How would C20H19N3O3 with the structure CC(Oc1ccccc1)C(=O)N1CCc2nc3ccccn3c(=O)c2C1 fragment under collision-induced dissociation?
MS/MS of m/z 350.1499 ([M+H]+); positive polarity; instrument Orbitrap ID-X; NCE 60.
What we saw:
[200.082,100] <C11H10N3O+>
[185.071,13] <C11H9N2O+>
[184.063,9] <C11H8N2O+>
[173.071,39] <C10H9N2O+>
[172.087,5] <C10H10N3+>
[157.076,19] <C10H9N2+>
[156.068,4] <C10H8N2+>
[145.076,4] <C9H9N2+>
[131.060,20] <C8H7N2+>
[121.065,2] <C8H9O+>
[119.060,4] <C7H7N2+>
[96.044,4] <C5H6NO+>
